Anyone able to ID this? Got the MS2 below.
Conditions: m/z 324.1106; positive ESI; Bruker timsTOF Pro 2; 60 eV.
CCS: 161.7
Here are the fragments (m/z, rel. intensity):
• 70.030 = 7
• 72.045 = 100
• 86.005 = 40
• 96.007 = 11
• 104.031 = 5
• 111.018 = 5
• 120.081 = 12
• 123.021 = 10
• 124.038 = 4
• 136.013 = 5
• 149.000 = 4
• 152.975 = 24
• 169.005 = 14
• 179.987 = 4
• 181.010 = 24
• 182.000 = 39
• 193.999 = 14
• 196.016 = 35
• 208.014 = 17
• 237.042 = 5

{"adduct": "[M+K]+", "formula": "C16H19N3O2", "smiles": "CC1CN(Cc2cc(-c3ccccc3)on2)CC(=O)N1C", "name": "1,6-dimethyl-4-[(5-phenyl-1,2-oxazol-3-yl)methyl]piperazin-2-one"}
